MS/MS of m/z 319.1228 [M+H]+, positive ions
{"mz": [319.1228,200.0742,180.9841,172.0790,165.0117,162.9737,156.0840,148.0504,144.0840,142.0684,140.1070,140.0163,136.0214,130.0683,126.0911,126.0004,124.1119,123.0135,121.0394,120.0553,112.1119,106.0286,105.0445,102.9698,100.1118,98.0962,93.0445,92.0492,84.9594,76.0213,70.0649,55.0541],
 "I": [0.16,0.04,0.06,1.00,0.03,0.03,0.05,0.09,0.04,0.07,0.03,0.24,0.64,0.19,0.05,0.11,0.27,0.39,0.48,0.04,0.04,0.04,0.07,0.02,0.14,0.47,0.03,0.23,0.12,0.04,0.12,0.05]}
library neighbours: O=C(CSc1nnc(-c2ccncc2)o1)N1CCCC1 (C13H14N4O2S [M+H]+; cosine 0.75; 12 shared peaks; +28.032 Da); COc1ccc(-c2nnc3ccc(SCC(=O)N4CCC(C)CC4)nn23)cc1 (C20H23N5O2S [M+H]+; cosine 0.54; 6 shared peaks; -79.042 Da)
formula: C15H18N4O2S
fragments: 172.0790 C8H14NOS+, 130.0683 C6H12NS+, 124.1119 C8H14N+, 123.0135 C6H5NS+, 100.1118 C6H14N+, 98.0962 C6H12N+, 92.0492 C6H6N+, 70.0649 C4H8N+
smiles: O=C(CSc1nnc(-c2ccncc2)o1)N1CCCCCC1
instrument: Orbitrap ID-X
collision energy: NCE 45%
